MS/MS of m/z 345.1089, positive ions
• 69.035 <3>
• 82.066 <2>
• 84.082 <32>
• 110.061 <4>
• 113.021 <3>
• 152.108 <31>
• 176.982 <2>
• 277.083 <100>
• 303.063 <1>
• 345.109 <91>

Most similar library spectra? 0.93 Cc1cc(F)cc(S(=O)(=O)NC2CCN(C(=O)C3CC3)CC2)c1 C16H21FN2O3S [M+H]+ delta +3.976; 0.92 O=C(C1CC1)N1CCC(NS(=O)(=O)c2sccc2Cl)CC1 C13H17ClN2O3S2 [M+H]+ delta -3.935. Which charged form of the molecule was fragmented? [M+H]+. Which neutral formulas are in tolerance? C14H17FN2O7 (-1.0 ppm), C16H22FO3PS (+1.4 ppm), C15H18F2N2O3S (+2.9 ppm), C12H16F4N2O5 (+6.1 ppm), C15H15F3N2O4 (+9.4 ppm); 92 CHNOPSFCl formulas within 10 ppm. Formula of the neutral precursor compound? C15H18F2N2O3S. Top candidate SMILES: O=C(C1CC1)N1CCC(NS(=O)(=O)c2cccc(F)c2F)CC1. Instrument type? Bruker timsTOF Pro 2. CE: stepped 20/40/60 eV. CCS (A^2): 174.1.
